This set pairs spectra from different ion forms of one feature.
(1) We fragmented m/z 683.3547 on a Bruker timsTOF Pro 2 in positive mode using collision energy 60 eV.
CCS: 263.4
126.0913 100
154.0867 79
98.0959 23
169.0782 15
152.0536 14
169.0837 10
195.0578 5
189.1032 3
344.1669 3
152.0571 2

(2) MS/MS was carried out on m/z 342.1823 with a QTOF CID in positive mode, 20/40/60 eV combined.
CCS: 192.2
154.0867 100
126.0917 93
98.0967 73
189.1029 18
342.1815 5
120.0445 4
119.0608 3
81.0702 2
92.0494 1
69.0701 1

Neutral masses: 341.1737 from 683.3547 as [2M+H]+, 341.1750 from 342.1823 as [M+H]+.
Q: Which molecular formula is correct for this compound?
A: C19H23N3O3
Q: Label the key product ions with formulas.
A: from the [M+H]+ precursor, 189.1029 C11H13N2O+, 154.0867 C8H12NO2+, 126.0917 C7H12NO+, 120.0445 C7H6NO+, 98.0967 C6H12N+
Q: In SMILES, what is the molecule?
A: Cc1nc(-c2ccc(NC(=O)CN3CCCCCC3=O)cc2)oc1C
